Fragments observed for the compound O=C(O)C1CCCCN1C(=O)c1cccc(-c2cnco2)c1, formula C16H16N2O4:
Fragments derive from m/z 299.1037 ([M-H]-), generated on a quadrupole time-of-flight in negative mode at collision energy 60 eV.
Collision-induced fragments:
(115.0428,0.61) C8H5N-
(128.0488,0.11)
(130.0650,0.07) C9H8N-
(144.0443,0.93) C9H6NO-
(157.0540,0.26) C10H7NO-
(158.0609,1.00) C10H8NO-
(158.0673,0.14)
(183.0587,0.15) C11H7N2O-
(184.0593,0.13)
(185.0689,0.09)
(196.0775,0.11) C13H10NO-
(225.1021,0.34) C14H13N2O-
